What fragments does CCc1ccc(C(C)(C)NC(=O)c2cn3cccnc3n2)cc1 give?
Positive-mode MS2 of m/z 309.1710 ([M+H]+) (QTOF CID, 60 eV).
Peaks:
m/z 79.0296 : 29; 91.0546 : 21; 93.0452 : 5; 103.0557 : 3; 104.0628 : 5; 105.0690 : 3; 117.0709 : 9; 118.0409 : 10; 119.0860 : 30; 120.0561 : 100; 146.0353 : 30; 147.1177 : 8; 163.0617 : 13.
CCS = 244.6
